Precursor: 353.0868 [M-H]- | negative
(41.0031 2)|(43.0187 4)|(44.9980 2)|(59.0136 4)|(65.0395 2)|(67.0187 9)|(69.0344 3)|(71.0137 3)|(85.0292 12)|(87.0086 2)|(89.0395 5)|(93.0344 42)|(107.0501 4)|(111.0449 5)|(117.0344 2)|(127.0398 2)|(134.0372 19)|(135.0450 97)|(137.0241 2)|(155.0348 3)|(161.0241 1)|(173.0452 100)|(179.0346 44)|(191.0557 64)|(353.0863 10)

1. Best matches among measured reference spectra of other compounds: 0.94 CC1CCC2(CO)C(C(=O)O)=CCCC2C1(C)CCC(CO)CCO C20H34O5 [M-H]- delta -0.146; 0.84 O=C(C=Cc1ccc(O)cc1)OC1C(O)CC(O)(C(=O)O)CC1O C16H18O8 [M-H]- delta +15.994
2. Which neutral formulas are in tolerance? C12H18Cl2F2N6 (+0.8 ppm), C9H19Cl2F3N6O (-2.5 ppm), C16H18O9 (-2.8 ppm), C19H21Cl2FO (-3.6 ppm); 59 CHNOPSFCl formulas within 5 ppm
3. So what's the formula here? C16H18O9
4. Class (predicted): Organooxygen compounds / Alcohols and polyols
5. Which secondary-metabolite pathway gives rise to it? Shikimates and Phenylpropanoids > Phenylpropanoids (C6-C3)
6. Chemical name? Cryptochlorogenic acid
7. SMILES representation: O=C(C=Cc1ccc(O)c(O)c1)OC1C(O)CC(O)(C(=O)O)CC1O
8. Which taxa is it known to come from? Prunus domestica, Morus alba, Cynara cardunculus, Coffea canephora, among others
9. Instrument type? Orbitrap ID-X, MSn scans merged into one pseudo-MS2
10. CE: merged NCE 20/30/40/60
